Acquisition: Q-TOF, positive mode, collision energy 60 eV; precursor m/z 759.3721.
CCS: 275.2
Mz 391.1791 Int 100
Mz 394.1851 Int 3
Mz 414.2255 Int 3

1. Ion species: [2M+Na]+
2. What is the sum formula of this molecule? C22H25FN2O2
3. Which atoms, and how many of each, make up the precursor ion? C44H50F2N4NaO4+
4. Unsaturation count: 11
